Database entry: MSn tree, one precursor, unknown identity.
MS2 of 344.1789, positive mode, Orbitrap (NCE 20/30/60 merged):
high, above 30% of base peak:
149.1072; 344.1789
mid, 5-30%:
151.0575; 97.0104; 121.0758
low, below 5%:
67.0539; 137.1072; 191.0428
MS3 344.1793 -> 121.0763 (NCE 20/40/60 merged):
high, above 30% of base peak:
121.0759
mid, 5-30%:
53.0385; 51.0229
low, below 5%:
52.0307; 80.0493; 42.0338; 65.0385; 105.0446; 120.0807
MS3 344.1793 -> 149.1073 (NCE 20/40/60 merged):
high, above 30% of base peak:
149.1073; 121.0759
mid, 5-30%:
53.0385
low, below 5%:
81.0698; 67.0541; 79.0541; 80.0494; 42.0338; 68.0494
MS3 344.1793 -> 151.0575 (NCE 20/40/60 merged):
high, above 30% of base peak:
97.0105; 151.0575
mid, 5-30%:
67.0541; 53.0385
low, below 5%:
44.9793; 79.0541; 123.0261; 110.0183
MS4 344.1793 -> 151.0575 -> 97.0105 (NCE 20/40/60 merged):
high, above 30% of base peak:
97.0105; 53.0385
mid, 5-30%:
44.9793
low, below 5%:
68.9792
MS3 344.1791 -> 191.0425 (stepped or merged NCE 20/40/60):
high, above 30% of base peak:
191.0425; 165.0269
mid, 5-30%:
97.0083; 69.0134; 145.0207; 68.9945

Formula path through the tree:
C19H26N3OS+ -(C12H17NOS)-> C7H9N2+
C19H26N3OS+ -(C10H13NOS)-> C9H13N2+
C19H26N3OS+ -(C10H15N3O)-> C9H11S+ -(C4H6)-> C5H5S+
Question: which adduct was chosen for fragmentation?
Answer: [M+H]+
Question: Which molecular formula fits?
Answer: C19H25N3OS
Question: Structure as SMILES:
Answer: Cn1nc(CNC(=O)C2(c3cccs3)CCCC2)c2c1CCCC2
